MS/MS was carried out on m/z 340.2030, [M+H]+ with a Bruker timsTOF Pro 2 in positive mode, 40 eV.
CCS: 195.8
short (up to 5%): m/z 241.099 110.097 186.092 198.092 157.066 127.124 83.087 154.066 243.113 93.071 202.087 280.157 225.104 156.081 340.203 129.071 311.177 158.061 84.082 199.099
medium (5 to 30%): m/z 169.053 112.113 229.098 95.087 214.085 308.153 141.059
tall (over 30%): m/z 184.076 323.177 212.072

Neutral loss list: H3N (ammonia) to 323.177. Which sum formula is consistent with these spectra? C20H25N3O2. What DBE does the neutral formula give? 10. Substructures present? amide; methoxy; primary amine; benzene ring; pyridine; piperidine. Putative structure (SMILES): COc1ccc(-c2cncc(C(=O)N3CCCC(C)C3CN)c2)cc1. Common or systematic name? 1-{1-[5-(4-methoxyphenyl)pyridine-3-carbonyl]-3-methylpiperidin-2-yl}methanamine.
